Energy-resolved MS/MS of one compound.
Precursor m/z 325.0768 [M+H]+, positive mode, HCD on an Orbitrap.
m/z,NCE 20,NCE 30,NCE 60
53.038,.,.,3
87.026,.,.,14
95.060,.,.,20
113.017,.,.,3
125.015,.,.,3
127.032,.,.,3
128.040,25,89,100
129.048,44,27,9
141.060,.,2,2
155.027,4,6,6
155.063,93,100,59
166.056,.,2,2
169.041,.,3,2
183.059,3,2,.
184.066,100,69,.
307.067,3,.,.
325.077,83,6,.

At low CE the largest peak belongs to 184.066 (C8H12N2OS+); by high CE, 128.040 (C5H8N2S+) is largest.
Label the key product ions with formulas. 184.066 C8H12N2OS+; 155.063 C7H11N2S+; 129.048 C5H9N2S+; 128.040 C5H8N2S+
What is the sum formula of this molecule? C15H17ClN2O2S
Q: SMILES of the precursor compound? c1cc(Cl)cc(C)c1OC(C)C(=O)Nc1nc(C)c(C)s1
